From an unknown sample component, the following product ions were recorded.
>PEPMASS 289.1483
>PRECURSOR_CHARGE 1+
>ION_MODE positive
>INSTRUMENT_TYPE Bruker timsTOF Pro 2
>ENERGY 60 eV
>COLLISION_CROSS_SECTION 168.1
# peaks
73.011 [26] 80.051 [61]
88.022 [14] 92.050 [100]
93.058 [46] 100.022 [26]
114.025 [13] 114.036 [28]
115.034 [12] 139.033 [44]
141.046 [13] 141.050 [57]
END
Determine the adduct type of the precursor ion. [M+H]+
Computed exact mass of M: 288.1409
Which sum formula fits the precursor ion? C15H21N4S+
Fragment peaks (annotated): 141.050 C6H9N2S+, 92.050 C6H6N+, 80.051 C5H6N+
Deduce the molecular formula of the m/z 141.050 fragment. C6H9N2S+
Precursor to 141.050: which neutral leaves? C9H12N2
What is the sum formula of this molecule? C15H20N4S
RDBE: 8
Can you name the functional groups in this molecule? tertiary amine; aniline nitrogen; pyridine; piperazine; thiazole
Assigned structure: Cc1csc(N2CCN(Cc3ccccn3)CC2C)n1
What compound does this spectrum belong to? 2-methyl-1-(4-methyl-1,3-thiazol-2-yl)-4-[(pyridin-2-yl)methyl]piperazine
